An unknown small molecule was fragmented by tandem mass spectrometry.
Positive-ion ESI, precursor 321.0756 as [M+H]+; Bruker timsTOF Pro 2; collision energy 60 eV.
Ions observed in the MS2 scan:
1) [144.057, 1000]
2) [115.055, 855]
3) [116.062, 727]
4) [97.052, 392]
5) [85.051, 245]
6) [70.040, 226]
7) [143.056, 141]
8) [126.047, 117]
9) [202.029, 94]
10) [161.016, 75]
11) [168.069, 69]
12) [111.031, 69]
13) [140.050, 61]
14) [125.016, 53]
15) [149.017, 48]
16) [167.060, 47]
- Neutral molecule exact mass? 320.0676
- Elemental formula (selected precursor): C14H14ClN4O3+
- Any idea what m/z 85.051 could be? C2H5N4+
- Anyone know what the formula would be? C14H13ClN4O3
- Assigned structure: O=C(O)Cn1cnc(NC(=O)C2CC2c2ccccc2Cl)n1
